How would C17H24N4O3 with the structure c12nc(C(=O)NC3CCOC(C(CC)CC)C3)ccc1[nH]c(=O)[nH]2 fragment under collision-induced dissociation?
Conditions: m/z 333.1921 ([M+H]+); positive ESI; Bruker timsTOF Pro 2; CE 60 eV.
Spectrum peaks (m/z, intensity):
MAJOR (>30%): [134.035 [C6H4N3O+]]
MODERATE (5-30%): [162.030 [C7H4N3O2+], 106.040 [C5H4N3+], 95.086 [C7H11+], 81.069 [C6H9+], 79.029, 67.054 [C5H7+]]
MINOR (<5%): [152.046, 135.032, 107.024, 105.071 [C8H9+], 79.055 [C6H7+], 71.050 [C4H7O+]]
CCS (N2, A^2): 185.1
